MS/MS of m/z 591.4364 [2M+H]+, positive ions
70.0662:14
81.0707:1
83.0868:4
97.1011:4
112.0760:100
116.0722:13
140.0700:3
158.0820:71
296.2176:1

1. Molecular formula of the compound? C17H29NO3
2. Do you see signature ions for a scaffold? 70.0662 = pyrrolinium (proline/pyrrolidine immonium)
3. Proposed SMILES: CC(=O)N1CCCC1C(=O)OC1CCC(C(C)(C)C)CC1
4. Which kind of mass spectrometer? Bruker timsTOF Pro 2
5. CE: 60 eV
6. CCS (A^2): 275.1
